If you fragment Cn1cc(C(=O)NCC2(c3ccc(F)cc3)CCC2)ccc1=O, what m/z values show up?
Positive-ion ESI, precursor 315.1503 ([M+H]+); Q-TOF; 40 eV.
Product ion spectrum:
Dominant (>30%) at m/z 287.1194 [C16H16FN2O2+].
Intermediate (5-30%) at m/z 109.0514 [C6H7NO+]; 110.0596 [C6H8NO+]; 136.0399 [C7H6NO2+]; 138.0556 [C7H8NO2+]; 153.0663 [C7H9N2O2+]; 164.0588 [C8H8N2O2+]; 315.1508 [C18H20FN2O2+].
